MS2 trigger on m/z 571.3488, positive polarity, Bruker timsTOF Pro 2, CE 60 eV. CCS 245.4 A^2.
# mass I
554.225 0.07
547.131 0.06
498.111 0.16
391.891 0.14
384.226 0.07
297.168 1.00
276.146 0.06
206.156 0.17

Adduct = [2M+Na]+
Formula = C15H22N4O
Smiles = CCCCN(CCCC)C(=O)c1cnc2cccnn12
